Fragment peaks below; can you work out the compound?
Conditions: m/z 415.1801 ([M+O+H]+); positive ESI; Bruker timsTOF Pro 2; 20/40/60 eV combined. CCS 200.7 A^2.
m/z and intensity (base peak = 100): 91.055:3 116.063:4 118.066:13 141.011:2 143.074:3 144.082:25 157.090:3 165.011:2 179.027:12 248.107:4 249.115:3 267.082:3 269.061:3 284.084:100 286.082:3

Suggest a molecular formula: C23H27ClN2O2. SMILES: C1Oc2ccc(Cl)cc2C=C1CNc1ccccc1CN1CCC(CO)CC1.
